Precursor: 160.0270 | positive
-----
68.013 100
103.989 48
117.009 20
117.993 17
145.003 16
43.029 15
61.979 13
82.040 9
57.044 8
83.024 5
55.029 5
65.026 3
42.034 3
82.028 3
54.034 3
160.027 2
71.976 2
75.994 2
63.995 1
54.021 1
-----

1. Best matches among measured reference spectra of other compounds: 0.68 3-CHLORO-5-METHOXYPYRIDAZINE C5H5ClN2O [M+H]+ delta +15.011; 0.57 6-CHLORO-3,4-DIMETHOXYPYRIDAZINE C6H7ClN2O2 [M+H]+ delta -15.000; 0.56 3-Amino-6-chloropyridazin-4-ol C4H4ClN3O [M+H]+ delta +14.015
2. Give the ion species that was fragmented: [M+H]+
3. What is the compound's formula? C5H6ClN3O
4. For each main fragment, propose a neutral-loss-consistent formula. 145.003 C4H4ClN3O+, 117.009 C3H4ClN3+, 82.040 C3H4N3+
5. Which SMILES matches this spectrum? COc1cc(Cl)nnc1N
6. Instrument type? Orbitrap ID-X
7. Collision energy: NCE 60
